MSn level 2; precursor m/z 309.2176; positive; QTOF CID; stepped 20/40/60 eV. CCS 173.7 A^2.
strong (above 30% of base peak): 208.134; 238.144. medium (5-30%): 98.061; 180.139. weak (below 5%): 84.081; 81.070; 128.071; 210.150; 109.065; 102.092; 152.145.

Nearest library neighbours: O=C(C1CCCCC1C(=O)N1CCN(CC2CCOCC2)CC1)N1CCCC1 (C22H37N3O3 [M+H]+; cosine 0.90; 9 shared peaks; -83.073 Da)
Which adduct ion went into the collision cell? [M+H]+
Give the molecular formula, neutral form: C17H28N2O3
Sum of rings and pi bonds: 5
Predicted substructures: amide; alcohol; piperidine; pyrrolidine
Elucidated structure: O=C(C1CCCCC1C(=O)N1CCCC(O)C1)N1CCCC1
